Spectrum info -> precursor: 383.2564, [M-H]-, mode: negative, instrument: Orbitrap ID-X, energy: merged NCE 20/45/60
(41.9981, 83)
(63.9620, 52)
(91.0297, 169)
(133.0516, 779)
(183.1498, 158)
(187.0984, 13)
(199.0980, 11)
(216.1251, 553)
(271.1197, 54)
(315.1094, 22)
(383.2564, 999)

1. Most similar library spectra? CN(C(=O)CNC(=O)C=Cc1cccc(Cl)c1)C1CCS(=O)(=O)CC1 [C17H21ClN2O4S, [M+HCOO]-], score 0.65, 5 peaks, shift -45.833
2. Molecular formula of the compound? C21H32N6O
3. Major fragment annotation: 216.1251 C11H14N5-, 183.1498 C10H19N2O-, 133.0516 C6H5N4-, 41.9981 CNO-
4. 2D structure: CC(C)CN1CCCC(C(=O)NCC(Nc2ncnn3cccc23)C2CC2)C1
